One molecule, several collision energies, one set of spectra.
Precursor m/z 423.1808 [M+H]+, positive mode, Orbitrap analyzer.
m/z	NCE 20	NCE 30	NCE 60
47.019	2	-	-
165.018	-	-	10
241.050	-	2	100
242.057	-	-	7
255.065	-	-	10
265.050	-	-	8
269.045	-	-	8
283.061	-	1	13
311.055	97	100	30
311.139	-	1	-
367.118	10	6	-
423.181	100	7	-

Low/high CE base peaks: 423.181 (C25H27O6+) / 241.050 (C14H9O4+).
- What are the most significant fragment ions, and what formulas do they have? 367.118 C21H19O6+; 311.055 C17H11O6+; 283.061 C16H11O5+; 241.050 C14H9O4+
- Deduce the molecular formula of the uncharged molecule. C25H26O6
- Classification: Phenylpropanoids and polyketides > Flavonoids > Flavones
- Natural-product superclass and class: Shikimates and Phenylpropanoids; Flavonoids
- Annotated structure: CC(C)=CCc1c(-c2ccc(O)cc2O)oc2c(CC=C(C)C)c(O)cc(O)c2c1=O
- Library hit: Mulberrin
